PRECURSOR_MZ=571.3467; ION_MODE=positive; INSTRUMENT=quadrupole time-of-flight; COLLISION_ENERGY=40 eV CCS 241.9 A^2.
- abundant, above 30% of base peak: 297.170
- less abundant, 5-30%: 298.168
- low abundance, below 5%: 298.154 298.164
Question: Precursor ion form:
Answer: [2M+Na]+
Question: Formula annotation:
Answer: C15H22N4O
